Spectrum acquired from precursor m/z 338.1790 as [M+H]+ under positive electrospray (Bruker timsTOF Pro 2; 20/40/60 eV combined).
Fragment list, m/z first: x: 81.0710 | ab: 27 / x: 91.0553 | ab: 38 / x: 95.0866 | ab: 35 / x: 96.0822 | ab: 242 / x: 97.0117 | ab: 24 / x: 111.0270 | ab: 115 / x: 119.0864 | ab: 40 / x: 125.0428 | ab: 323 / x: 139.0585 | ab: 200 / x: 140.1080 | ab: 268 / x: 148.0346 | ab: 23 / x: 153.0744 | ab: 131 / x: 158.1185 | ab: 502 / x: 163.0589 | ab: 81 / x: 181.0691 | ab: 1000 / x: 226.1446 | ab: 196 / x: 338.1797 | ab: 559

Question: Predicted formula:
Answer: C18H27NO3S
Question: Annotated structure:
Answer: Cc1cc(CCCC(=O)N2CCCC(CCC(=O)O)C2)c(C)s1
